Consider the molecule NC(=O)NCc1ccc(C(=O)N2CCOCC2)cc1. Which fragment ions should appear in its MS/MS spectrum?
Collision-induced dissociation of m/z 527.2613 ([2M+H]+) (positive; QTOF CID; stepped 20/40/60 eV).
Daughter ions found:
-----
• mz 264.135 abund 100 (C13H18N3O3+)
• mz 177.067 abund 33 (C9H9N2O2+)
• mz 247.109 abund 17 (C13H15N2O3+)
• mz 160.040 abund 12 (C9H6NO2+)
• mz 204.103 abund 11 (C12H14NO2+)
-----
